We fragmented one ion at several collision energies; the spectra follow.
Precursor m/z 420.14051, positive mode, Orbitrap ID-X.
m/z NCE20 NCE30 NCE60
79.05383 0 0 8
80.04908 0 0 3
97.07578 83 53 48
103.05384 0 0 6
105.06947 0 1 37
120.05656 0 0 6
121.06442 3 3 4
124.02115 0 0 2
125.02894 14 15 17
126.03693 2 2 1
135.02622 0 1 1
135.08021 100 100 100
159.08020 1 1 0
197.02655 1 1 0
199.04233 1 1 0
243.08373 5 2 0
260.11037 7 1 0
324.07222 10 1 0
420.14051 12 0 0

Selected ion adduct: [M+H]+. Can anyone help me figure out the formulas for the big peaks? 324.07222 C15H18NO3S2+; 135.08021 C9H11O+; 125.02894 C6H7NS+; 105.06947 C8H9+; 97.07578 C5H9N2+. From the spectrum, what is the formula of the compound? C20H25N3O3S2. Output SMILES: COc1ccc(CCS(=O)(=O)NCC(c2ccsc2)n2nc(C)cc2C)cc1.
